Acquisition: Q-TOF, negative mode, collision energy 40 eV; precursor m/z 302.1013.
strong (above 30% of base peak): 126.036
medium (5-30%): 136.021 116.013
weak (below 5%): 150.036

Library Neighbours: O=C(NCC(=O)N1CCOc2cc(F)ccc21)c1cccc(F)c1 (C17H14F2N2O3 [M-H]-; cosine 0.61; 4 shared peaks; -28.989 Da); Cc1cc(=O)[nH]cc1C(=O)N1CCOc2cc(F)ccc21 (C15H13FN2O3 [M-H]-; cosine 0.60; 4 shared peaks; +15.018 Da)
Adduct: [M-H]-
Neutral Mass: 303.1082
Formula: C14H16F3NO3
Fragments: 136.021 C7H3FNO-; 126.036 C6H5FNO-; 116.013 C7H2NO-
Smiles: O=C(CCC1CCCO1)Nc1ccc(F)cc1OC(F)F
